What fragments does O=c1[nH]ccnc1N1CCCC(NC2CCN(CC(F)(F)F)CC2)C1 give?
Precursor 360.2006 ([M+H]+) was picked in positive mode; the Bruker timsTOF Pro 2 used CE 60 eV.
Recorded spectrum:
Peak m/z	int %	annotation
69.0452	7	C3H5N2+
80.0498	7	C5H6N+
82.0654	5	C5H8N+
95.0247	7	C4H3N2O+
95.0611	5
97.0406	17	C4H5N2O+
110.0217	9	C3H3F3N+
112.0517	8	C4H6N3O+
122.0358	4	C5H4N3O+
122.0722	6
123.0559	9	C6H7N2O+
124.0515	54	C5H6N3O+
136.0516	16	C6H6N3O+
137.0721	8	C7H9N2O+
138.0533	8	C5H7F3N+
149.0724	7	C8H9N2O+
150.0672	100	C7H8N3O+
161.0716	7	C9H9N2O+
166.0848	8	C7H11F3N+
178.0984	59	C9H12N3O+
CCS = 175.1
